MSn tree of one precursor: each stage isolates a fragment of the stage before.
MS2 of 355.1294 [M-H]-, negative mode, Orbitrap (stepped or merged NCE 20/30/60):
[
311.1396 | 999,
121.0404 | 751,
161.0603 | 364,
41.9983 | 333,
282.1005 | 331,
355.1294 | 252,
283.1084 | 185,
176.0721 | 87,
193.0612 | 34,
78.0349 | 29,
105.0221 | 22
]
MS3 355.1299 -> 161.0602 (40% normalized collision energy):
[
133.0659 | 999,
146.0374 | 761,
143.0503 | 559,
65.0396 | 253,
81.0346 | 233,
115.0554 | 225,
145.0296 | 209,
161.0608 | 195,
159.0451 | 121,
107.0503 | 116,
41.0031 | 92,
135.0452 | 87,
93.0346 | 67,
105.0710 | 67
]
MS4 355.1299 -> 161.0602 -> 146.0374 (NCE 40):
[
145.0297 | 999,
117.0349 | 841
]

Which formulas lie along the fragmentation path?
C19H19N2O5- -(C9H10N2O3)-> C10H9O2- -(CH3)-> C9H6O2-
FORMULA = C19H20N2O5
SMILES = CCOc1cc2c(cc1CNC(=O)c1cccc(C(=O)O)n1)OC(C)C2
